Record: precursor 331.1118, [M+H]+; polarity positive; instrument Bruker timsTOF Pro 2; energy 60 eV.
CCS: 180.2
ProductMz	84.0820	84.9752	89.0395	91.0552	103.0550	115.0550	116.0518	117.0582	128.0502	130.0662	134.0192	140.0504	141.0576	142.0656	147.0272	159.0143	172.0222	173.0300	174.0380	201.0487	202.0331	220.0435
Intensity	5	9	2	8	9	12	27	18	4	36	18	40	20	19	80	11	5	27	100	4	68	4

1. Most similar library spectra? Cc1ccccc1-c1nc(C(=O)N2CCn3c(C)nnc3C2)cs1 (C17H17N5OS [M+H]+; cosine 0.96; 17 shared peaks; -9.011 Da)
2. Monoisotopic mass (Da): 330.1038
3. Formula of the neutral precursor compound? C17H18N2O3S
4. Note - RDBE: 10
5. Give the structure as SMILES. Cc1ccccc1-c1nc(C(=O)NC2(C(=O)O)CCCC2)cs1
